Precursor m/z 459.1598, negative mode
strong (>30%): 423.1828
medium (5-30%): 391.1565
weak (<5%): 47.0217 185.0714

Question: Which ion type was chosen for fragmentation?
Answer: [M+Cl]-
Question: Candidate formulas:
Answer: C26H24N4O2 (+1.1 ppm), C16H31ClFN6O2P (-3.5 ppm), C20H26F2N4O4 (-4.3 ppm), C17H29F5O6 (+4.6 ppm); 70 CHNOPSFCl formulas within 5 ppm
Question: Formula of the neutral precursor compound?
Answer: C26H24N4O2
Question: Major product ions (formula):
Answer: 423.1828 C26H23N4O2-, 391.1565 C25H19N4O-
Question: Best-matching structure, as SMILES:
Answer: COCCn1c(C(=O)NC(c2ccccc2)c2nc3ccccc3[nH]2)cc2ccccc21
Question: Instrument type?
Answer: Orbitrap ID-X
Question: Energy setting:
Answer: NCE 20%
